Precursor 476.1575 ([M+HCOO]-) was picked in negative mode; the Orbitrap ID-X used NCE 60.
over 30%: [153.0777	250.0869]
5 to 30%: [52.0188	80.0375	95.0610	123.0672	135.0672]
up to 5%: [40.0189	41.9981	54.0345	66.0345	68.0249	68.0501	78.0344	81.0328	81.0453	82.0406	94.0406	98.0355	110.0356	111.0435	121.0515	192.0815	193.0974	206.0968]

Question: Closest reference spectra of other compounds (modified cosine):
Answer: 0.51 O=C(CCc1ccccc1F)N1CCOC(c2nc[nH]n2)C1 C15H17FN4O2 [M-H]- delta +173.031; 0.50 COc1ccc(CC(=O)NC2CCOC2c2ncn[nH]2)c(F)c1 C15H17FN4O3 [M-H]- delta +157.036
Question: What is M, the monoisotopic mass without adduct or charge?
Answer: 431.1594
Question: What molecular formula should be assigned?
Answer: C23H21N5O4
Question: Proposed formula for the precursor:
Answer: C24H22N5O6-
Question: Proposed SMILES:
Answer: COC(=O)c1cccc(C#Cc2cccc(NC(=O)N3CCn4nnc(CO)c4C3)c2)c1
